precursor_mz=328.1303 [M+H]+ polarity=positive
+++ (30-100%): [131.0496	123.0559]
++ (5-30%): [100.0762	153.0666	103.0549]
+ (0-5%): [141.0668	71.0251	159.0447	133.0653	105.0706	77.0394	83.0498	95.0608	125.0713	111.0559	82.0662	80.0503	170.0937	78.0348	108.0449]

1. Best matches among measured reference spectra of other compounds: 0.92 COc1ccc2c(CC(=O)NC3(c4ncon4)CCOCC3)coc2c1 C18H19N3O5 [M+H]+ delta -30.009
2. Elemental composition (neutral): C17H17N3O4
3. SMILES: O=C(Cc1coc2ccccc12)NC1(c2ncon2)CCOCC1
4. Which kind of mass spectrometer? Bruker timsTOF Pro 2
5. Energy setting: 40 eV
